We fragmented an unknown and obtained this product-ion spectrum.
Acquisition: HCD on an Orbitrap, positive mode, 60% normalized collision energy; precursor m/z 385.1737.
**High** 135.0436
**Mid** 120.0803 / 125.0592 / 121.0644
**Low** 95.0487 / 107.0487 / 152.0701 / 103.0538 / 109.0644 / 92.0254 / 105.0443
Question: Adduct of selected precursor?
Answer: [M+H]+
Question: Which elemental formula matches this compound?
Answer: C21H24N2O5
Question: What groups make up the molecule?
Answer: ester, amide, methoxy, benzene ring
Question: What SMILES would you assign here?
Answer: COC(=O)C(Cc1ccccc1)NC(=O)CCNC(=O)c1cccc(OC)c1
